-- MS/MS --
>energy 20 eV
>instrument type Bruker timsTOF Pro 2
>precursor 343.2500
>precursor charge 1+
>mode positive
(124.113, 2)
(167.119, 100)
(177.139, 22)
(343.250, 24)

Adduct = [M+H]+
Formula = C20H30N4O
Fragments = 177.139 C11H17N2+; 167.119 C9H15N2O+
Smiles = Cc1ccccc1N1CCN(C(=O)NC2CCN(C3CC3)CC2)CC1
Name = N-(1-cyclopropylpiperidin-4-yl)-4-(2-methylphenyl)piperazine-1-carboxamide
